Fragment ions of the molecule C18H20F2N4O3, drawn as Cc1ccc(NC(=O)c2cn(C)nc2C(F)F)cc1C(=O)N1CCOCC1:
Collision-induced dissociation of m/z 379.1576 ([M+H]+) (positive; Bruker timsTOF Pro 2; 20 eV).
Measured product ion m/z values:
m/z (Th)  Height  annotation
114.055  78  C5H8NO2+
226.098  91  C13H12N3O+
254.093  607  C14H12N3O2+
272.083  436  C14H11FN3O2+
292.090  999  C14H12F2N3O2+
339.146  292  C18H19N4O3+
359.152  609  C18H20FN4O3+
379.159  833  C18H21F2N4O3+
Ion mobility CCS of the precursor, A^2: 190.7
